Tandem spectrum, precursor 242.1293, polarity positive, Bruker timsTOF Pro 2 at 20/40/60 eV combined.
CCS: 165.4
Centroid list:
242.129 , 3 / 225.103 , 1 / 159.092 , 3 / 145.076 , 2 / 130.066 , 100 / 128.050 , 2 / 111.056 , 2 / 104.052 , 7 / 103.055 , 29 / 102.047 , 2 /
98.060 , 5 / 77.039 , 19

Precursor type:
[M+H]+
Give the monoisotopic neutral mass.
241.1215
Precursor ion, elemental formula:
C14H16N3O+
Assigned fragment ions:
130.066 C9H8N+, 103.055 C8H7+, 77.039 C6H5+
Fragment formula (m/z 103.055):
C8H7+
Determine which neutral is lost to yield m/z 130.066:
C5H8N2O
Do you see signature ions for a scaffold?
77.039 = phenyl
Molecular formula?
C14H15N3O
Rings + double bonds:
9
Can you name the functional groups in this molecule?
secondary amine; nitrile; benzene ring
Can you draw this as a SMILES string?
c1cc(CNCc2cc(C)on2)cc(C)c1C#N
What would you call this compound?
2-methyl-4-({[(5-methyl-1,2-oxazol-3-yl)methyl]amino}methyl)benzonitrile
